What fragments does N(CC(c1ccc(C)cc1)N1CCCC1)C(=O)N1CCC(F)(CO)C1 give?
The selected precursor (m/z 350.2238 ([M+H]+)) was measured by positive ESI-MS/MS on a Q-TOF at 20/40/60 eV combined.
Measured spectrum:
over 30%: 146.062 / 279.151 / 350.224
5 to 30%: 73.045 / 116.051
up to 5%: 72.081 / 83.050 / 85.045 / 96.045 / 134.097 / 231.150
Collision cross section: 188.7
